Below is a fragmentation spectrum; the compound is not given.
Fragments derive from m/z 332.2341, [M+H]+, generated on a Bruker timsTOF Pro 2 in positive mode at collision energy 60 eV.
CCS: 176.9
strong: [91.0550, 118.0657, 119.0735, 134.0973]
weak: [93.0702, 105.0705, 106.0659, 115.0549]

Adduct [M+H]+ -> M = 332.2341 - 1.0073 = 331.2268 Da
Mass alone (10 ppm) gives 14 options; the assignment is C19H29N3O2, error +2.6 ppm, RDBE 7.
Fragment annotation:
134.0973 C9H12N+, loss of C10H18N2O2
119.0735 C8H9N+, loss of C11H21N2O2
118.0657 C8H8N+, loss of C11H22N2O2
91.0550 C7H7+, loss of C12H23N3O2; benzyl/tropylium
Suggested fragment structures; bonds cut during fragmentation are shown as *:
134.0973 *Cc1ccccc1N(C)C
119.0735 *c1ccccc1N(C)C
118.0657 *c1ccccc1N(C)C
91.0550 *Cc1ccccc1*
Which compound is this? 2-{[(2S,4S)-4-methoxy-2-(pyrrolidine-1-carbonyl)pyrrolidin-1-yl]methyl}-N,N-dimethylaniline, C19H29N3O2, SMILES COC1CC(C(=O)N2CCCC2)N(Cc2ccccc2N(C)C)C1.
